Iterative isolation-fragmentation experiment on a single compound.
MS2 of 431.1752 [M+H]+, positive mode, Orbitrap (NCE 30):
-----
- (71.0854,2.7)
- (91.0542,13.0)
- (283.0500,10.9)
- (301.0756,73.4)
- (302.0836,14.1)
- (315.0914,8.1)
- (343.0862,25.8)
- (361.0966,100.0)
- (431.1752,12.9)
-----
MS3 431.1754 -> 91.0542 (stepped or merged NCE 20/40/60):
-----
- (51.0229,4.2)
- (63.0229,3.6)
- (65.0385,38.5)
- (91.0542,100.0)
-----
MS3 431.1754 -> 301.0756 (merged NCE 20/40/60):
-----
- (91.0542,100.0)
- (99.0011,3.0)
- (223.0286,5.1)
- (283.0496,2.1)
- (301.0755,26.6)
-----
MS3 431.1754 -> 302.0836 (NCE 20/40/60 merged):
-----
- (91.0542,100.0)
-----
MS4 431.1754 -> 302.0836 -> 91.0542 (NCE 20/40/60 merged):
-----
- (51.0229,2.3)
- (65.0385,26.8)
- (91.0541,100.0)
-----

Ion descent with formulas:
C21H27N4O4S+ -(C14H20N4O4S)-> C7H7+
C21H27N4O4S+ -(C7H14O2)-> C14H13N4O2S+
1. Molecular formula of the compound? C21H26N4O4S
2. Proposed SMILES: c1(=O)n(Cc2ccccc2)c(=O)c2c(nc(SCC(=O)OCCCCC)n2C)n1C
